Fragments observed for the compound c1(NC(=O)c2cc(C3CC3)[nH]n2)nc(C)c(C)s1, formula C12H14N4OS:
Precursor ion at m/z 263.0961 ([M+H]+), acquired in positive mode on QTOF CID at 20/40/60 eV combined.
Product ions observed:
strong (>30%): 129.0488 135.0559 263.0968
medium (5-30%): 77.0393 245.0865
weak (<5%): 87.0269
